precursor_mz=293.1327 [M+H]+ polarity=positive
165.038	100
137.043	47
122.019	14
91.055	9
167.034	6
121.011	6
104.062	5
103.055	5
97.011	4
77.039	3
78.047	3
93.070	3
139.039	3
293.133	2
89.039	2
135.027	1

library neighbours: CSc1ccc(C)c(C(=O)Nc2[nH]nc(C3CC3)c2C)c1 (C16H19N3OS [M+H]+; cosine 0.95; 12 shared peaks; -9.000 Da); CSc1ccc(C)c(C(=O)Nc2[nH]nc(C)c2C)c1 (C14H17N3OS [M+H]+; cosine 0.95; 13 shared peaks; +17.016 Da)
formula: C15H20N2O2S
fragments: 165.038 C9H9OS+, 137.043 C8H9S+, 122.019 C7H6S+
diagnostic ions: 77.039 = phenyl
smiles: CSc1ccc(C)c(C(=O)N2CCN(C(C)=O)CC2)c1
instrument: Bruker timsTOF Pro 2
collision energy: 20/40/60 eV combined
ccs: 171.4
